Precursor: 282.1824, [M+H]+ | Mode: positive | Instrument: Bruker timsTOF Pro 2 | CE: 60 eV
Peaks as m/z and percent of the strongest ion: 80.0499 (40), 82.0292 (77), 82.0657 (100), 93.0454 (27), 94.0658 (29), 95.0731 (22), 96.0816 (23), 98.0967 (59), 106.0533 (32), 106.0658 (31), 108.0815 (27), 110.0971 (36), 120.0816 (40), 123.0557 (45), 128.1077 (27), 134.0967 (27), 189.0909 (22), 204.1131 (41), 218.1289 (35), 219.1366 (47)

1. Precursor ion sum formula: C14H24N3O3+
2. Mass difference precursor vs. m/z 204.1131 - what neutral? C3H10O2
3. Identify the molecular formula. C14H23N3O3
4. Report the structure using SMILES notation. COCc1nc(OC)cc(N2CC(C)C(C)(CO)C2)n1
